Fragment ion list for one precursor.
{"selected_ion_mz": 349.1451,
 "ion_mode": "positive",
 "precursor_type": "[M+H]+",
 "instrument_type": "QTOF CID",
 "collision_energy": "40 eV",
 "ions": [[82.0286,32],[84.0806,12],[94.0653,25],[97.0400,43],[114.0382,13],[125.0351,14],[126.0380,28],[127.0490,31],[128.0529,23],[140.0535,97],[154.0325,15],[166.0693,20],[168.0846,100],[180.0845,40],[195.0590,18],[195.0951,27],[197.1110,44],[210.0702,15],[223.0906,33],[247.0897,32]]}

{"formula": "C15H20N6O2S", "groups": "amide; piperidine; thiazole", "smiles": "Cc1nc(C2CCCN(C(=O)c3cn(CC(N)=O)nn3)C2)sc1C"}
